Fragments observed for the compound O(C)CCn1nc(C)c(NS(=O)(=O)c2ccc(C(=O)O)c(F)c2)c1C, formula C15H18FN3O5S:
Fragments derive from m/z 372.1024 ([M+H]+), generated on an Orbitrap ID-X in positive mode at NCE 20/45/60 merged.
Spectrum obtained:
5-30% | 169.1210
30-100% | 59.0490, 69.0445, 83.0602, 97.0759, 124.0869, 168.1133, 372.1019
